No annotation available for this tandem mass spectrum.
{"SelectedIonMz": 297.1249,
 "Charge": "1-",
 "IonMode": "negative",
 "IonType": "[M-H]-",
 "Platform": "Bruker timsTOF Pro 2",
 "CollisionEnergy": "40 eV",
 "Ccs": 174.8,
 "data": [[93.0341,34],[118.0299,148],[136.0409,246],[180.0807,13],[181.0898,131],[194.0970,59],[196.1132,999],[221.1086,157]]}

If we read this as [M-H]-, the neutral should be 297.1249 + 1.0073 = 298.1322 Da.
Mass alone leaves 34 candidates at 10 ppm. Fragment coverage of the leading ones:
C10H18N8OS -0.8 ppm, 100%
C17H18N2O3 +1.5 ppm, 100%
C11H19N6O2P +4.9 ppm, 100%
C10H15FN8O2 +6.6 ppm, 100%
Candidate C17H18N2O3 preferred (+1.5 ppm, RDBE 10); candidates such as C10H18N8OS achieve the same coverage only with more heteroatom kinds.
So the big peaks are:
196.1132 C14H14N-, loss of C3H3NO3
194.0970 C14H12N-, loss of C3H5NO3
181.0898 C13H11N-, loss of C4H6NO3
136.0409 C7H6NO2-, loss of C10H11NO
118.0299 C7H4NO-, loss of C10H13NO2
93.0341 C6H5O-, loss of C11H12N2O2
Conclusion: 2-{[(3-ethylphenyl)carbamoyl]methoxy}benzamide, C17H18N2O3, CCc1cccc(NC(=O)COc2ccccc2C(N)=O)c1.
